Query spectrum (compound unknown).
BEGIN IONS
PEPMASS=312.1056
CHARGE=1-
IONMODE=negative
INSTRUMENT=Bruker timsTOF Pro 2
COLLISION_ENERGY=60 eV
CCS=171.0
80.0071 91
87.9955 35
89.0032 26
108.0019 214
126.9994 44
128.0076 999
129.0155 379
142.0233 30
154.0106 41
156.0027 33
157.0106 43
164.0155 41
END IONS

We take [M-H]-, so the intact neutral weighs 312.1056 + 1.0073 = 313.1129 Da.
Mass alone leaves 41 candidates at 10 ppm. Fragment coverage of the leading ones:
C15H17F2NO4 +1.0 ppm, 100%
C18H16FNO3 +4.6 ppm, 98%
C11H13F2N7O2 +9.6 ppm, 100%
Fragment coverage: C15H17F2NO4 equals C11H13F2N7O2. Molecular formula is C15H17F2NO4 (+1.0 ppm, RDBE 7).
Main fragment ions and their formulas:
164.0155 C8H3FNO2-, loss of C7H13FO2
157.0106 C7H3F2O2-, loss of C8H13NO2
154.0106 C7H2F2NO-, loss of C8H14O3
129.0155 C6H3F2O-, loss of C9H13NO3
128.0076 C6H2F2O-, loss of C9H14NO3
126.9994 C6HF2O-, loss of C9H15NO3
108.0019 C6HFO-, loss of C9H15FNO3
87.9955 C6O-, loss of C9H16F2NO3
80.0071 C5HF-, loss of C10H15FNO4
Fragmentation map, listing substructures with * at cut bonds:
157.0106 *C(=O)c1ccc(O)c(F)c1F
129.0155 *c1ccc(O)c(F)c1F
128.0076 *c1ccc(O)c(F)c1F
126.9994 *c1ccc(O)c(F)c1F
Conclusion: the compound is c1cc(C(=O)N2CCOC3(CCOC3C)C2)c(F)c(F)c1O, formula C15H17F2NO4.
Any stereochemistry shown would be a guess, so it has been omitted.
